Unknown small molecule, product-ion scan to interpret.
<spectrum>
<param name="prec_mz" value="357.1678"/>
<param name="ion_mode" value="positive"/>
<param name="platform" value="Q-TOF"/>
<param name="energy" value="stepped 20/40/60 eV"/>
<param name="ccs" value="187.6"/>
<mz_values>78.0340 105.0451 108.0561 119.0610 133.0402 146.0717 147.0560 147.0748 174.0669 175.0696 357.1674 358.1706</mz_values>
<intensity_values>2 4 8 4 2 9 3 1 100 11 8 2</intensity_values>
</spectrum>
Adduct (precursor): [M+H]+
Chemical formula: C17H20N6O3
Best-matching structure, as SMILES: Cc1cc2ncc(C(=O)N3CC(C)OC(c4nc(C)no4)C3)c(C)n2n1
